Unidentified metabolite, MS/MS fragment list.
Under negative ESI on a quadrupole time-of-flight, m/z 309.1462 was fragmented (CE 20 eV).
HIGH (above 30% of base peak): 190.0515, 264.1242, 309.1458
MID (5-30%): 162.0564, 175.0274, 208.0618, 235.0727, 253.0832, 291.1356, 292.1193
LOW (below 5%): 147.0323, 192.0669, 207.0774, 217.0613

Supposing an [M-H]- ion, M works out to 309.1462 + 1.0073 = 310.1535 Da.
10 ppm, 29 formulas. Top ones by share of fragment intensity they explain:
C14H28FO2PS +1.0 ppm, 18%
C15H22N2O5 +1.9 ppm, 99%
C13H24F2N2O2S +2.6 ppm, 76%
C9H23N6O4P +5.3 ppm, 27%
Preferred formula C15H22N2O5 -- +1.9 ppm, RDBE 6, strongest fragment support.
Can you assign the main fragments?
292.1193 C15H18NO5-, loss of ammonia (H3N)
264.1242 C14H18NO4-, loss of formamide (or NH3 + CO) (CH3NO)
253.0832 C11H13N2O5-, loss of butene (C4H8)
190.0515 C10H8NO3-, loss of C5H13NO2
162.0564 C9H8NO2-, loss of C6H13NO3
Fragment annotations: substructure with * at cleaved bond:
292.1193 *C(=O)C(O)CNC(=O)c1ccc(OC)cc1OCC(C)C
264.1242 *C(O)CNC(=O)c1ccc(OC)cc1OCC(C)C
253.0832 *Oc1cc(OC)ccc1C(=O)NCC(O)C(N)=O
162.0564 *CNC(=O)c1ccc(OC)cc1*
The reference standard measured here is 2-hydroxy-3-{[4-methoxy-2-(2-methylpropoxy)phenyl]formamido}propanamide, C15H22N2O5, COc1ccc(C(=O)NCC(O)C(N)=O)c(OCC(C)C)c1.
